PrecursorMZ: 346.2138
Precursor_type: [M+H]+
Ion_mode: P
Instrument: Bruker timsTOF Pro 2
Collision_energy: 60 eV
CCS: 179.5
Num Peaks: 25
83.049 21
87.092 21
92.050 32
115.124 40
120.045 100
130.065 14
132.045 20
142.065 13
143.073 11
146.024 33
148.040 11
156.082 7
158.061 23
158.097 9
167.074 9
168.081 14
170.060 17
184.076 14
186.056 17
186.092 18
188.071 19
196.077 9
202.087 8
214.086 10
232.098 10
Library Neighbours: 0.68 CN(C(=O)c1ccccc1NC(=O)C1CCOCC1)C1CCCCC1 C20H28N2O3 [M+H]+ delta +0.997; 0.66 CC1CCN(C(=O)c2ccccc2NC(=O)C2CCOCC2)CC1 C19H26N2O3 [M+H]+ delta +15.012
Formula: C19H27N3O3
Rdbe: 8
Smiles: CN1CCCN(C(=O)c2ccccc2NC(=O)C2CCOCC2)CC1
